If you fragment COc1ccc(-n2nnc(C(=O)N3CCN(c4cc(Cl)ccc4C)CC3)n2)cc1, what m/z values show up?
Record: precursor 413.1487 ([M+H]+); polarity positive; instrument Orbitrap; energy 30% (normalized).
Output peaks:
83.0599 = 16 = C4H7N2+, 108.0440 = 6, 122.0596 = 52, 123.0674 = 100, 124.0753 = 6
135.0550 = 11, 149.0705 = 7, 205.0525 = 10 = C11H10ClN2+, 207.0681 = 48 = C11H12ClN2+, 208.0760 = 11
209.0839 = 10 = C11H14ClN2+, 211.0995 = 6 = C11H16ClN2+, 234.0791 = 31, 237.0787 = 56 = C12H14ClN2O+, 250.0866 = 15
262.0739 = 42
